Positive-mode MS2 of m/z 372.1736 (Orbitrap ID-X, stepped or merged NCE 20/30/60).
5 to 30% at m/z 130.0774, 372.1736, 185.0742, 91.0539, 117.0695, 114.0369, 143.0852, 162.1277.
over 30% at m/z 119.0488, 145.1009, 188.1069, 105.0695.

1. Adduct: [M+H]+
2. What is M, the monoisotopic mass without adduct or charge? 371.1667
3. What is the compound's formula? C20H25N3O2S
4. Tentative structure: CCNC(=O)c1cc(NC(=O)N2CCCC2c2cccc(C)c2)c(C)s1
